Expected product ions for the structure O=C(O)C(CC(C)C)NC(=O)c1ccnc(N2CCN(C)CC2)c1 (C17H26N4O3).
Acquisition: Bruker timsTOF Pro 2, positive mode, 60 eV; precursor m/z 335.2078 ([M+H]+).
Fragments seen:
strong (>30%): 120.069 [C7H8N2+] 164.083 [C8H10N3O+]
medium (5-30%): 78.034 [C5H4N+] 119.061 [C7H7N2+] 134.085 [C8H10N2+] 146.084 [C9H10N2+] 147.056 [C8H7N2O+] 149.072 [C8H9N2O+] 160.088 [C9H10N3+] 162.103 [C9H12N3+] 176.083 [C9H10N3O+] 232.145 [C13H18N3O+]
Collision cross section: 191.7
